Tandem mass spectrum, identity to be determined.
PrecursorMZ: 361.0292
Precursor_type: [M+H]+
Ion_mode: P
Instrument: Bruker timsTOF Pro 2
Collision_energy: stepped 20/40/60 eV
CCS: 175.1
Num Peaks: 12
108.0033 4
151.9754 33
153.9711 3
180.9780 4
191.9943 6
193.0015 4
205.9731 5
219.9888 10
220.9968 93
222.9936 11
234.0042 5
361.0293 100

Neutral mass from [M+H]+: 361.0292 - 1.0073 = 360.0219 Da.
10 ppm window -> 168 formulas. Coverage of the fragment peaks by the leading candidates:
C10H9ClN6O7 -0.6 ppm, 100%
C15H7F2N4O3P -1.3 ppm, 100%
C14H11F3N2O2S2 +1.4 ppm, 100%
C12H8N8O2S2 +2.1 ppm, 100%
NOTE: C14H11F3N2O2S2 and C10H9ClN6O7 tie on coverage -> reporting C14H11F3N2O2S2 (+1.4 ppm, RDBE 9)
Interpreting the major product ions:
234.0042 C11H8NOS2+, loss of C3H4F3NO
219.9888 C10H6NOS2+, loss of C4H6F3NO
205.9731 C9H4NOS2+, loss of C5H8F3NO
193.0015 C9H7NS2+, loss of C5H5F3NO2
Which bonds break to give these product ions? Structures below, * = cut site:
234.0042 *COc1cc2sc(C)nc2c2sccc12
219.9888 *Oc1cc2sc(C)nc2c2sccc12
205.9731 *Oc1cc2sc(*)nc2c2sccc12
Spectrum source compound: Cc1nc2c(cc(OCC(=O)NCC(F)(F)F)c3ccsc32)s1, C14H11F3N2O2S2.
